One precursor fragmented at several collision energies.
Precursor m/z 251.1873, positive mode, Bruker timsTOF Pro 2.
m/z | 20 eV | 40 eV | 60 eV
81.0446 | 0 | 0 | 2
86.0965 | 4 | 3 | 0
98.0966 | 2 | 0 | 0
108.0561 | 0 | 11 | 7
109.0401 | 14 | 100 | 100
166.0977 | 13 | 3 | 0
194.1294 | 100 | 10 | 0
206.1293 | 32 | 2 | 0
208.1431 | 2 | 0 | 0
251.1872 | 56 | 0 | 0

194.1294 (C10H16N3O+) rules the low-energy spectrum, and 109.0401 (C5H5N2O+) rules the high-energy one.
Adduct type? [M+H]+
Note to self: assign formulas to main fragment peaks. 206.1293 C11H16N3O+, 194.1294 C10H16N3O+, 166.0977 C8H12N3O+, 109.0401 C5H5N2O+, 108.0561 C5H6N3+
Empirical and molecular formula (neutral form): C13H22N4O
Enter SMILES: CCN1C(C)CN(C(=O)c2ccn(C)n2)CC1C
